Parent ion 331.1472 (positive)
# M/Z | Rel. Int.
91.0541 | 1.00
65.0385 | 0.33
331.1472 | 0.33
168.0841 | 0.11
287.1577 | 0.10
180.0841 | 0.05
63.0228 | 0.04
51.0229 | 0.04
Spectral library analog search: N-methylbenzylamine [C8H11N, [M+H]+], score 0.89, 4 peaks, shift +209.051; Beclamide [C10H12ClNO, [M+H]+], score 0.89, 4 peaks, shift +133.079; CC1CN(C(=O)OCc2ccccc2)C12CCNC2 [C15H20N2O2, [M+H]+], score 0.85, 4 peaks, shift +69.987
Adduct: [M+H]+
Neutral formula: C18H22N2O2S
Major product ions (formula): 287.1577 C17H23N2S+, 168.0841 C9H14NS+, 91.0541 C7H7+
Neutral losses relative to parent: CO2 (carbon dioxide) to 287.1577
In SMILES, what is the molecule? O=C(NCc1nc(C2CCCCC2)cs1)OCc1ccccc1
Best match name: benzyl ((4-cyclohexylthiazol-2-yl)methyl)carbamate
Which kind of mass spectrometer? Orbitrap ID-X, MSn scans merged into one pseudo-MS2
CE: merged NCE 20/30/40/60
